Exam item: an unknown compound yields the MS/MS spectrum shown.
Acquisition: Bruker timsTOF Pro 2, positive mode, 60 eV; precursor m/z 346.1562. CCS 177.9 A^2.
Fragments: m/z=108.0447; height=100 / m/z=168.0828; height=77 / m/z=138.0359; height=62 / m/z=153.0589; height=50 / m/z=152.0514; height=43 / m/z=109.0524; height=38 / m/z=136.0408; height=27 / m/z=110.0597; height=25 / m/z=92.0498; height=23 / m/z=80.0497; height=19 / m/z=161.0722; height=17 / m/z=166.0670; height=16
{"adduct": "[M+H]+", "precursor_ion": "C18H21FN3O3+", "formula": "C18H20FN3O3", "rdbe": "10", "groups": "amide; phenol; methoxy; aniline nitrogen; benzene ring; pyridine; piperazine", "smiles": "COc1ccc(F)c(N2CCN(C(=O)c3cc(C)nc(O)c3)CC2)c1"}
